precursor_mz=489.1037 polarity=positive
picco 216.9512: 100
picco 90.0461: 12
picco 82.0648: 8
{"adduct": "[M+H]+", "formula": "C23H25IN2O2", "smiles": "O=C1CCC(c2ccccc2)(C2CCN(Cc3ccc(I)cc3)CC2)C(=O)N1", "name": "mAChR-IN-1", "instrument": "Orbitrap ID-X", "collision_energy": "NCE 60%"}
